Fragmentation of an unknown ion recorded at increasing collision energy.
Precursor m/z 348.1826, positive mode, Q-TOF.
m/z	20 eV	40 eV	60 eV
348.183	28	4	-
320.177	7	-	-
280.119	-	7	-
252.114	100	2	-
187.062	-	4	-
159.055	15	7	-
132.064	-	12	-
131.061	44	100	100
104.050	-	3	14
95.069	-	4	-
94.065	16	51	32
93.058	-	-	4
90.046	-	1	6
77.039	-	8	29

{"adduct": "[M+H]+", "formula": "C20H21N5O", "smiles": "O=C(Cc1ccc(-n2cnnn2)cc1)N(c1ccccc1)C1CCCC1"}
